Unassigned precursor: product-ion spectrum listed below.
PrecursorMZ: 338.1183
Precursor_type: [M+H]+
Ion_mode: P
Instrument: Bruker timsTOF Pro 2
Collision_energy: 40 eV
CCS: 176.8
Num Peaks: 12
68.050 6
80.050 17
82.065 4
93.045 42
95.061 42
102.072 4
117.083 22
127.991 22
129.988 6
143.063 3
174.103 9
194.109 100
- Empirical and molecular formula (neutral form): C15H17ClFN5O
- Which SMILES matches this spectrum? O=C(NCC1CC(F)CN1Cc1cncnc1)c1cc(Cl)c[nH]1
